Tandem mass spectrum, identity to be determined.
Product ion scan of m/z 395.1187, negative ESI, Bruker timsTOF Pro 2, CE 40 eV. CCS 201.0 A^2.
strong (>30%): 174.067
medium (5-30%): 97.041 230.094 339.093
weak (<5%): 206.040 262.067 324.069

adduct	[M-H]-
formula	C20H20N4O3S
groups	amide, methoxy, benzene ring
smiles	CCC(=O)N(C)c1ccccc1C(=O)Nc1nc(-c2cccc(OC)c2)ns1
